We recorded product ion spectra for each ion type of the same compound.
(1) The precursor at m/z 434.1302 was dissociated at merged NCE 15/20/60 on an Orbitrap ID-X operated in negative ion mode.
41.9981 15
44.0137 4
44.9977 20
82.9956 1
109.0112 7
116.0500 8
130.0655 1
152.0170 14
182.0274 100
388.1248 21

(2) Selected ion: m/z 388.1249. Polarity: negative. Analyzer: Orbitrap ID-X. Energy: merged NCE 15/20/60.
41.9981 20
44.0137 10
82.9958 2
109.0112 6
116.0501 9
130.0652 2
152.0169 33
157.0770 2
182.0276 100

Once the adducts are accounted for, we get 389.1320 from 434.1302 as [M+HCOO]-, 389.1322 from 388.1249 as [M-H]-.
FORMULA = C18H20FN5O2S
FRAGMENTS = from the [M+HCOO]- precursor, 388.1248 C18H19FN5O2S-, 182.0274 C8H8NO2S-, 152.0170 C7H6NOS-, 109.0112 C6H5S-, 41.9981 CNO-
SMILES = Cc1c(NC(=O)NC(CCO)c2cccs2)nnn1Cc1ccccc1F
